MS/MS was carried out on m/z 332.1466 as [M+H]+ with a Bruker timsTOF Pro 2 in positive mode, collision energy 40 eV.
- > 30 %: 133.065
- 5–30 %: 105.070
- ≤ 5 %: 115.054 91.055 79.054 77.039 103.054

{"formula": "C19H19F2NO2", "groups": "amide; benzene ring", "smiles": "CC(F)(F)c1cccc(NC(=O)CC2OCCc3ccccc32)c1", "name": "N-[3-(1,1-difluoroethyl)phenyl]-2-(3,4-dihydro-1H-2-benzopyran-1-yl)acetamide"}
